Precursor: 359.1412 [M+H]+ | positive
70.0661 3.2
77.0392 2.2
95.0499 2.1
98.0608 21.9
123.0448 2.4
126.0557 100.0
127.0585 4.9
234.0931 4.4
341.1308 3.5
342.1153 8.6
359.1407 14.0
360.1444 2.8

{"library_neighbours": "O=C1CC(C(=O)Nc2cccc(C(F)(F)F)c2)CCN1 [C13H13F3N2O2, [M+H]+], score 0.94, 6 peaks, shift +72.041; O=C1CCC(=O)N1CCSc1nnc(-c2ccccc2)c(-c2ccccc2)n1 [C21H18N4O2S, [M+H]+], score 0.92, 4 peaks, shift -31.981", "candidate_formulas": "C19H19FN2O4 (+2.9 ppm), C15H21F2N4O2P (-8.6 ppm), C16H19N6O2P (+9.0 ppm); 93 CHNOPSFCl formulas within 10 ppm", "formula": "C19H19FN2O4", "fragments": "342.1153 C19H17FNO4+; 234.0931 C13H13FNO2+; 98.0608 C5H8NO+", "smiles": "c1ccc(Oc2ccc(NC(=O)C3CCNC(=O)C3)cc2F)c(OC)c1", "name": "N-[3-fluoro-4-(2-methoxyphenoxy)phenyl]-2-oxopiperidine-4-carboxamide", "instrument": "Bruker timsTOF Pro 2", "collision_energy": "stepped 20/40/60 eV", "ccs": "185.8"}
